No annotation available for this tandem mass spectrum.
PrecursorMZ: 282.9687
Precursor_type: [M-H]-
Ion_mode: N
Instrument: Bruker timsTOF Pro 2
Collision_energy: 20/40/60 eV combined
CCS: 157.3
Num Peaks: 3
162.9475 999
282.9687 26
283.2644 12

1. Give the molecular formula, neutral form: C11H6Cl2N2O3
2. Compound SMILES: O=C(O)c1ccccc1-n1ncc(Cl)c(Cl)c1=O
